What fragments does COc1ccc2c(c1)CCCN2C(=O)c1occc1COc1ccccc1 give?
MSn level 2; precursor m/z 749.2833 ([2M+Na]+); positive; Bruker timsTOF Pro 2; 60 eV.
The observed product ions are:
strong (>30%): 386.1369 [C22H21NNaO4+]
medium (5-30%): 184.0753 [C12H10NO+]
weak (<5%): 242.1149
